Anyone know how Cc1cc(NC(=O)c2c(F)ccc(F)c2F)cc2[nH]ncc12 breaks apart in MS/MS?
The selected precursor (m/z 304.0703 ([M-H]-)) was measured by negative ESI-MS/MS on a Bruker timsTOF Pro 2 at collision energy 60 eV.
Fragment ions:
intense, above 30% of base peak: m/z 111.006
moderate, 5-30%: m/z 90.999	131.012	172.051
faint, below 5%: m/z 129.046
